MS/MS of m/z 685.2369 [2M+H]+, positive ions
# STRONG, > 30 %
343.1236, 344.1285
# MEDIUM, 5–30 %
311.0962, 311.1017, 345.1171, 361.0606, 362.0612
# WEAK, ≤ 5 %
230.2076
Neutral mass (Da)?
342.1150
Which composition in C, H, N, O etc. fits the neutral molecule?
C17H18N4O2S
Unsaturation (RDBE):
11
Best-matching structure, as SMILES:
O=C(c1sc2ccccc2c1COC)N1CCn2c(C)nnc2C1
MS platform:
Bruker timsTOF Pro 2
Which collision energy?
20 eV
Collision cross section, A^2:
246.3
